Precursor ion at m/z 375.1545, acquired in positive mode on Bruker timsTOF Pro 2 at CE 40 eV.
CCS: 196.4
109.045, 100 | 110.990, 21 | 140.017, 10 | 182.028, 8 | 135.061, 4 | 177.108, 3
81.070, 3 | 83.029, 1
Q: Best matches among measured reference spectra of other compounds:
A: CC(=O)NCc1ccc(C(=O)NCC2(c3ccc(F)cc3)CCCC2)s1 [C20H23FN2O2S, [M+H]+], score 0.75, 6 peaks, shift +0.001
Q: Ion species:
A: [M+H]+
Q: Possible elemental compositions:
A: C14H23ClN6O4 (+0.8 ppm), C20H23FN2O2S (+2.1 ppm), C13H31N2O4PS2 (+2.5 ppm), C16H27Cl2F3N2 (-8.3 ppm), C25H23FS (-8.6 ppm); 106 CHNOPSFCl formulas within 10 ppm
Q: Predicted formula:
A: C20H23FN2O2S
Q: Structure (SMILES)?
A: O=C(CCNC(=O)c1cccs1)NC(c1ccc(F)cc1)C1CCCC1
